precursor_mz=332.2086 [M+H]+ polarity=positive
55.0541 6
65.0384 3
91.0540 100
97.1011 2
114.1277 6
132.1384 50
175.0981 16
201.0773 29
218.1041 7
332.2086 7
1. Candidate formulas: C9H27ClFN9O (+0.6 ppm), C17H25N5O2 (+1.5 ppm), C17H33NOS2 (+2.9 ppm), C15H30N3O3P (-3.5 ppm), C12H26ClN9 (+4.1 ppm); 9 CHNOPSFCl formulas within 5 ppm
2. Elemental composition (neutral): C17H25N5O2
3. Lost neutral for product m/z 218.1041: C7H14O
4. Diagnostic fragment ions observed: 91.0540 = benzyl/tropylium
5. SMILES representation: CCC(CC)(CO)CNC(=O)Nc1ncn(Cc2ccccc2)n1
6. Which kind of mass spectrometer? Orbitrap ID-X
7. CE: merged NCE 20/30/60
